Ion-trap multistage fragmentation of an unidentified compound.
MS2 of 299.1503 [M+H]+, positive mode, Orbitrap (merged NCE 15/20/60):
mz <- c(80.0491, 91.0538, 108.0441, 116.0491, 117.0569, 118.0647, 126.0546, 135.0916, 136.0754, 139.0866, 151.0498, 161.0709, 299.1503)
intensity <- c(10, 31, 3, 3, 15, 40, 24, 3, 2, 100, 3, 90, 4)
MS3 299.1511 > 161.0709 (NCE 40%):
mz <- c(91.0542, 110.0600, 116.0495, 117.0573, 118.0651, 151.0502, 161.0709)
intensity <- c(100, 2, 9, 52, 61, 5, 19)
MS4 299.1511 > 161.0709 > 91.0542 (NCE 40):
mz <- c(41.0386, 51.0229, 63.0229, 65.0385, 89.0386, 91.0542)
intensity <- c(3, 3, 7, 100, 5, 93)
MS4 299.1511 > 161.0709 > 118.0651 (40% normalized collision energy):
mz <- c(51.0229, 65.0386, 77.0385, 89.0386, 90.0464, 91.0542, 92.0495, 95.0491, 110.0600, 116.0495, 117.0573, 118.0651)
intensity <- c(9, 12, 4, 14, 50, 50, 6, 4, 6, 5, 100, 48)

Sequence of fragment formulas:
C16H19N4O2+ -(C7H10N2O)-> C9H9N2O+ -(CHNO)-> C8H8N+
{"formula": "C16H18N4O2", "smiles": "c1(NC(=O)N(C)Cc2cccc(=O)[nH]2)cccc(C2CC2)n1"}
